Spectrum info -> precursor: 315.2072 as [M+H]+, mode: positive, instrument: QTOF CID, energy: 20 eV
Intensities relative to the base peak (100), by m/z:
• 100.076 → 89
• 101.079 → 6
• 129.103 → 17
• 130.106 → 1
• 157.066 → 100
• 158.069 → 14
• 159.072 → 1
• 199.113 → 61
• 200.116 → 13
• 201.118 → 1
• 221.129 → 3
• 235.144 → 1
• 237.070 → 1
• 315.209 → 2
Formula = C19H26N2O2
Smiles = CC(C)Oc1ccc2ccccc2c1CNC(=O)N(C)C(C)C
